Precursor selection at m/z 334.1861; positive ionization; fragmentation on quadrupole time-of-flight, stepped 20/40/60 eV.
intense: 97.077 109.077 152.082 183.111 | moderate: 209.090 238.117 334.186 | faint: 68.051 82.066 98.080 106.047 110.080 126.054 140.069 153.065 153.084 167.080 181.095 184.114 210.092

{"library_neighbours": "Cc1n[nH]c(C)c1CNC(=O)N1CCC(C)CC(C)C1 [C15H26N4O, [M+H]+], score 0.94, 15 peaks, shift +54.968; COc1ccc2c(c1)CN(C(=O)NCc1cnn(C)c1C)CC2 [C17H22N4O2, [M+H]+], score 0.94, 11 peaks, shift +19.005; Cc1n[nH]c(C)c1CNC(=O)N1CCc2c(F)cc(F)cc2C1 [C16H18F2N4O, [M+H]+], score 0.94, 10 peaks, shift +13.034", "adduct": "[M+H]+", "formula": "C14H22F3N5O", "smiles": "C1(C)CN(C(=O)NCc2c(C)n[nH]c2C)CCN1CC(F)(F)F", "name": "N-[(3,5-dimethyl-1H-pyrazol-4-yl)methyl]-3-methyl-4-(2,2,2-trifluoroethyl)piperazine-1-carboxamide"}
